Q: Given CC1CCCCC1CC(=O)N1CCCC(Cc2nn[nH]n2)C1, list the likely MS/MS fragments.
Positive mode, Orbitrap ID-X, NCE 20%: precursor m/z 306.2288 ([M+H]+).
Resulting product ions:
69.0698=2 (C5H9+)
98.0963=12 (C6H12N+)
111.1168=4 (C8H15+)
139.1117=4 (C9H15O+)
140.1181=100
168.1244=51 (C7H14N5+)
278.2228=6
306.2288=29 (C16H28N5O+)
